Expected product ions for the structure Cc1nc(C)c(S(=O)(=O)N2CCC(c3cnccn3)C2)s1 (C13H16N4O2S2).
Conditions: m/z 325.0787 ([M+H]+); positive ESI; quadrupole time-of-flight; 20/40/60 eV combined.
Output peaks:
# Big peaks, > 30 %
212.0497 [C8H10N3O2S+] 325.0796 [C13H17N4O2S2+]
# Mid-size peaks, 5–30 %
148.0877 [C8H10N3+] 119.0610 [C7H7N2+] 107.0609 [C6H7N2+] 121.0767 [C7H9N2+] 175.9845 [C5H6NO2S2+] 70.9962
CCS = 169.2
